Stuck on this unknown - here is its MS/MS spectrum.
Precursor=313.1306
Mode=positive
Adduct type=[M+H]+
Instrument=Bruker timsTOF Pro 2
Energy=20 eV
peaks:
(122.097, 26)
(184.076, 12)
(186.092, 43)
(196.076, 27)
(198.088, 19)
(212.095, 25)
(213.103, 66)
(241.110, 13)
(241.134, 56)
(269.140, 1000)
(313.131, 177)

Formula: C16H16N4O3
Smiles: n1nn(CC)c(C=C(CC(=O)O)c2nc3ccccc3o2)c1C
